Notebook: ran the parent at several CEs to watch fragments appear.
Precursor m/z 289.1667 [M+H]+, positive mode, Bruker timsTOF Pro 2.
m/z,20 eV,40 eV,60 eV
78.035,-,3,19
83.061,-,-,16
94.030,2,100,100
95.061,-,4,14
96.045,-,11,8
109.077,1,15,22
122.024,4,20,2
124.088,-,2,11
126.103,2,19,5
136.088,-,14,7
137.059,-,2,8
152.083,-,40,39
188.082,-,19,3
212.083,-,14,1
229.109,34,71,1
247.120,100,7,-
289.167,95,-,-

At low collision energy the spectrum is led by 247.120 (C12H15N4O2+); at high energy, 94.030 (C5H4NO+) takes over.
Major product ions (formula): 247.120 C12H15N4O2+; 229.109 C12H13N4O+; 212.083 C12H10N3O+; 152.083 C7H10N3O+; 136.088 C7H10N3+; 126.103 C6H12N3+; 124.088 C6H10N3+; 122.024 C6H4NO2+
Elemental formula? C15H20N4O2
Any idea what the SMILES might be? Cc1c(NC(=O)c2cccc(OC(C)C)n2)c(C)nn1C
Compound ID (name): 6-(propan-2-yloxy)-N-(1,3,5-trimethyl-1H-pyrazol-4-yl)pyridine-2-carboxamide
